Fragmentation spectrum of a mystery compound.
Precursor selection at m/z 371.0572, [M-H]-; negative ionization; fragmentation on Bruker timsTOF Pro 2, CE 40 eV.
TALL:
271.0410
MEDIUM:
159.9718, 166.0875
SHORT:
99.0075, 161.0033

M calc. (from [M-H]-): 371.0572 + 1.0073 = 372.0645 Da
Filtering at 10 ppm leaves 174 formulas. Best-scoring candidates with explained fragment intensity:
C16H18Cl2N2O4 +0.3 ppm, 100%
C10H15F2N4O7P -0.4 ppm, 100%
C15H12N6O4S +1.1 ppm, 100%
Both C16H18Cl2N2O4 and C15H12N6O4S account for the product ions equally. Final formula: C16H18Cl2N2O4 (+0.3 ppm, RDBE 8).
Assigned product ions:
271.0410 C12H13Cl2N2O-, loss of C4H4O3
166.0875 C9H12NO2-, loss of C7H5Cl2NO2
159.9718 C6H4Cl2N-, loss of C10H13NO4
The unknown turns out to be 4-{2-[(2,5-dichlorophenyl)carbamoyl]piperidin-1-yl}-4-oxobutanoic acid; its formula is C16H18Cl2N2O4 and its SMILES is O=C(O)CCC(=O)N1CCCCC1C(=O)Nc1cc(Cl)ccc1Cl.
FYI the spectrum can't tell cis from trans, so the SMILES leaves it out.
